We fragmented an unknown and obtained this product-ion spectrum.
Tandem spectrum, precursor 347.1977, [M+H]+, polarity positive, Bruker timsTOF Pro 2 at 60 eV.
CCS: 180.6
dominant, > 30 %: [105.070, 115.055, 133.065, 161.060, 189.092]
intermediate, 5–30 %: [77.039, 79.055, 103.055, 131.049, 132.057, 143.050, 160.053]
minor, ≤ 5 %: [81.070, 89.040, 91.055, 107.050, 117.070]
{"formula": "C19H26N2O4", "smiles": "CCOc1cccc2cc(C(C)NC(=O)NC3CCOC(C)C3)oc12"}
